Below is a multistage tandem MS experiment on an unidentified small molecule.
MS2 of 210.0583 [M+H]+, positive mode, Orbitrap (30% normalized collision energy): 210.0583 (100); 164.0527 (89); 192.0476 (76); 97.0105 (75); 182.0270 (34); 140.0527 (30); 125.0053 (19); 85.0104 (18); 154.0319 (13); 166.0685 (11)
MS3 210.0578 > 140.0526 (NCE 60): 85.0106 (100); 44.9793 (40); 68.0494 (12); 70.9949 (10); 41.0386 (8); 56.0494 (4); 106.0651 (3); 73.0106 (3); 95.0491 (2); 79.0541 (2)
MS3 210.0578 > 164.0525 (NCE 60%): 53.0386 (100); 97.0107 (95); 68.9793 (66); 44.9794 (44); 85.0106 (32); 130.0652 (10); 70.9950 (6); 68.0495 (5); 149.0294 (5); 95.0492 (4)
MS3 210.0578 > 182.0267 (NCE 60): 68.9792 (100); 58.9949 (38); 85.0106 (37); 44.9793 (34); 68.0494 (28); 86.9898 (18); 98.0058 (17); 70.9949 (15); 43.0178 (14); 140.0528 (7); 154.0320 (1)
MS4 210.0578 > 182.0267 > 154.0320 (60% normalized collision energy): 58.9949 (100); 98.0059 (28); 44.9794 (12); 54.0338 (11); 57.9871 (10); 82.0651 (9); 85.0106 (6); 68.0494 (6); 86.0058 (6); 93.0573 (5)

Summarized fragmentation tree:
C10H12NO2S+ -(C3H2O2)-> C7H10NS+
C10H12NO2S+ -(CH2O2)-> C9H10NS+
C10H12NO2S+ -(C2H4)-> C8H8NO2S+ -(CO)-> C7H8NOS+
Which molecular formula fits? C10H11NO2S. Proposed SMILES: O=C(O)c1sc(C2CC2)nc1C1CC1.
